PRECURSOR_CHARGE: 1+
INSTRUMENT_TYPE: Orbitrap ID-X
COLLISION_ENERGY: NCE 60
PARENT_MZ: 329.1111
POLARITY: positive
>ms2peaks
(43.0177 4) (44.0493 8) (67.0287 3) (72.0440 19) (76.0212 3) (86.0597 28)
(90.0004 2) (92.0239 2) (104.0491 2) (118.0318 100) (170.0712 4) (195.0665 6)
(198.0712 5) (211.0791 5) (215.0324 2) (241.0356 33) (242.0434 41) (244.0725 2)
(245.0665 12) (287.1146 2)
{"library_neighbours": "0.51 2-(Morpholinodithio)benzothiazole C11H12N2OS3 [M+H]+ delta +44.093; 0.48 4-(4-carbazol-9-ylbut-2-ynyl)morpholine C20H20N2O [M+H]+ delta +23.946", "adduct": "[M+H]+", "formula": "C18H17FN2OS", "smiles": "CC(=O)NCCSc1c(-c2ccc(F)cc2)[nH]c2ccccc12"}
